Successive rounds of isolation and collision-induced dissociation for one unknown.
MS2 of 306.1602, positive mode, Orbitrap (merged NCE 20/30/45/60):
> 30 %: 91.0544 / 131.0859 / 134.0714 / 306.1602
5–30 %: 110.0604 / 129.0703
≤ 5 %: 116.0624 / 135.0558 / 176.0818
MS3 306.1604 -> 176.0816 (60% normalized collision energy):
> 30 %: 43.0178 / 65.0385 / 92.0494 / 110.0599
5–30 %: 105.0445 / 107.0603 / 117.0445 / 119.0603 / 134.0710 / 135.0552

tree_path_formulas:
C19H20N3O+ -(C10H10)-> C9H10N3O+
adduct: [M+H]+
formula: C19H19N3O
smiles: Cc1cccnc1-c1noc(CC2CCCc3ccccc32)n1
